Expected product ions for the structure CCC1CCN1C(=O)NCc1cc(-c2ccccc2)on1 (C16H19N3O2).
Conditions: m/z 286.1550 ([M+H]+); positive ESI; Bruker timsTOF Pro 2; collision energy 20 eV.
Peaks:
peak_list = [
    (69.0705, 2, "C5H9+"),
    (105.0339, 2),
    (112.0761, 11, "C6H10NO+"),
    (130.0653, 3, "C9H8N+"),
    (158.0605, 7, "C10H8NO+"),
    (175.0870, 100, "C10H11N2O+"),
    (201.0662, 51, "C11H9N2O2+"),
    (286.1551, 3, "C16H20N3O2+")
]
